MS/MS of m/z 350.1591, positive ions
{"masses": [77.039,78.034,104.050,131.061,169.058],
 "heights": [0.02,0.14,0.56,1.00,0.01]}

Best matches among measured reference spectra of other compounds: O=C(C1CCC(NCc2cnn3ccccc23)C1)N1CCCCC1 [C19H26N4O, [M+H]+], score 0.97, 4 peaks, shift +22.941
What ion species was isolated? [M+H]+
Exact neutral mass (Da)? 349.1514
Which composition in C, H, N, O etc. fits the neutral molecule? C17H18F3N5
Elemental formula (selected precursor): C17H19F3N5+
Which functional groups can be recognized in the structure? secondary amine, pyridine, imidazole, pyrazole, trifluoromethyl
Q: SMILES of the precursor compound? FC(F)(F)c1cn2c(n1)CCC(CNCc1cnn3ccccc13)C2
Instrument: Bruker timsTOF Pro 2
Which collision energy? 60 eV
Collision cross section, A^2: 168.9
